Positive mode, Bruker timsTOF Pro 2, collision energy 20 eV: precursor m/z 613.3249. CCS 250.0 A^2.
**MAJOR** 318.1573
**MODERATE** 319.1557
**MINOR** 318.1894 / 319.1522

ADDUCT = [2M+Na]+
FORMULA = C18H21N3O
FRAGMENTS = 318.1573 C18H21N3NaO+
